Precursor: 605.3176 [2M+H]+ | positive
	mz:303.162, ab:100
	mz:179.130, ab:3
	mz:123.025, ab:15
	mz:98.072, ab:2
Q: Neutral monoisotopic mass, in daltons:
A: 302.1543
Q: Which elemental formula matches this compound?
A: C16H19FN4O
Q: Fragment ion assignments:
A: 303.162 C16H20FN4O+
Q: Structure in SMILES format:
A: CCn1cnnc1C1CCN(C(=O)c2cccc(F)c2)CC1
Q: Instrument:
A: Bruker timsTOF Pro 2
Q: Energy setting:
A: 20/40/60 eV combined
Q: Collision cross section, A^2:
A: 237.9
